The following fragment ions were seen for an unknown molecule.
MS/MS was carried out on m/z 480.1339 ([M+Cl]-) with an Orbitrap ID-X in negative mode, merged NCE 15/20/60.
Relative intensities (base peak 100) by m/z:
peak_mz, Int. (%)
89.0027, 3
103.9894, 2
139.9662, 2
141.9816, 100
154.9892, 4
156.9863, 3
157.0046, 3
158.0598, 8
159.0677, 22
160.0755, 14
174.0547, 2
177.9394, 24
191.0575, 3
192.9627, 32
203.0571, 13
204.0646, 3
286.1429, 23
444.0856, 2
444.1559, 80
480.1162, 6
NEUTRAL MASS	445.1656
PRECURSOR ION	C24H28Cl2NO5-
FRAGMENTS	444.1559 C24H27ClNO5-; 203.0571 C11H9NO3-; 160.0755 C10H10NO-; 158.0598 C10H8NO-; 141.9816 C6H3ClO2-
NEUTRAL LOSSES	ClH (hydrogen chloride) to 444.1559
FORMULA	C24H28ClNO5
RDBE	11
GROUPS	ester, ketone, phenol, methoxy, benzene ring, aryl chloride
NAME	cyclohexyl 4-(3-chloro-4-hydroxy-5-methoxyphenyl)-2-methyl-5-oxo-1,4,5,6,7,8-hexahydroquinoline-3-carboxylate
SMILES	COc1cc(C2C(C(=O)OC3CCCCC3)=C(C)NC3=C2C(=O)CCC3)cc(Cl)c1O
